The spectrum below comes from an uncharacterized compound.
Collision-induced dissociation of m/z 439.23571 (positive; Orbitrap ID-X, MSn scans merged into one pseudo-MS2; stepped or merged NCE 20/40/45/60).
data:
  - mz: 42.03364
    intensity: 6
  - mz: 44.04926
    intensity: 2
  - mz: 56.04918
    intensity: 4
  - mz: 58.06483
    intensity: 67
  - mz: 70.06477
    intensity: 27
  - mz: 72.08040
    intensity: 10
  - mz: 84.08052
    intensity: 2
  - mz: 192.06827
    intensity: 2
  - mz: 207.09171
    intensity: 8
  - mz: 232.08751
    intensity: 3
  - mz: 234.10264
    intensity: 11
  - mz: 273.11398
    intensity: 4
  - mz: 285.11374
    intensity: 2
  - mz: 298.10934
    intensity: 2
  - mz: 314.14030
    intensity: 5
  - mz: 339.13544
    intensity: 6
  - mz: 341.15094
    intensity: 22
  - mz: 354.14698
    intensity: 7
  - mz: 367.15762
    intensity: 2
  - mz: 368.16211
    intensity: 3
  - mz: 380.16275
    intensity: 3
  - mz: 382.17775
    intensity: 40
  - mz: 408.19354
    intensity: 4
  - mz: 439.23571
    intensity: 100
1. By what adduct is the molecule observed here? [M+H]+
2. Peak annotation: 382.17775 C22H20N7+, 354.14698 C20H16N7+, 341.15094 C20H17N6+, 339.13544 C20H15N6+, 72.08040 C4H10N+, 70.06477 C4H8N+, 58.06483 C3H8N+, 42.03364 C2H4N+
3. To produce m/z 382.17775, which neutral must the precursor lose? C3H7N
4. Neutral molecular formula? C25H26N8
5. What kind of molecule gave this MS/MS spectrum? Organoheterocyclic compounds > Diazinanes > Piperazines
6. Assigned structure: Cc1nc(-c2cnn(C)c2)nc2c1[nH]c1ncc(-c3ccc(N4CCN(C)CC4)cc3)cc12
